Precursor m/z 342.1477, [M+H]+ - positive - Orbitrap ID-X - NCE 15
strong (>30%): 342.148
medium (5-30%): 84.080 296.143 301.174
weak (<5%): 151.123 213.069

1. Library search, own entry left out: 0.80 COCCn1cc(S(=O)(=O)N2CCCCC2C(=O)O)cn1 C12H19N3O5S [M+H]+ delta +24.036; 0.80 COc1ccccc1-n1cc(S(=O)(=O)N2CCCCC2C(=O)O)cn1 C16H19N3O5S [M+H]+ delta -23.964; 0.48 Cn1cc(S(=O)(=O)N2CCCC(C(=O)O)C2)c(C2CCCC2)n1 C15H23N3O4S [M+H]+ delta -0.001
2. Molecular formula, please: C15H23N3O4S
3. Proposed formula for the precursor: C15H24N3O4S+
4. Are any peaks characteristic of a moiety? 84.080 = tetrahydropyridinium (piperidine type)
5. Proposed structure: Cn1cc(S(=O)(=O)N2CCCCC2C(=O)O)c(C2CCCC2)n1
